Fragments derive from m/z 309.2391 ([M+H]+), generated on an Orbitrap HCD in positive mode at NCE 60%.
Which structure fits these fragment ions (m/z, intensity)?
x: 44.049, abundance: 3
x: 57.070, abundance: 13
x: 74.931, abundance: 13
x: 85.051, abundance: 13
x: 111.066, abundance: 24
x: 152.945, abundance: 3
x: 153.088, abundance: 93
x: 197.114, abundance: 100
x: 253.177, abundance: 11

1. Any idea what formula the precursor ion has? C15H29N6O+
2. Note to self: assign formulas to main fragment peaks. 253.177 C11H21N6O+; 197.114 C7H13N6O+; 57.070 C4H9+; 44.049 C2H6N+
3. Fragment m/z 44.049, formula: C2H6N+
4. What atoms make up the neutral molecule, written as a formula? C15H28N6O
5. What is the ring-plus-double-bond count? 5
6. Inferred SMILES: C1CN(c2nc(NC(C)CC)nc(NC(C)(C)C)n2)CCO1
7. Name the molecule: N~2~-(sec-butyl)-N~4~-(tert-butyl)-6-(4-morpholinyl)-1,3,5-triazine-2,4-diamine
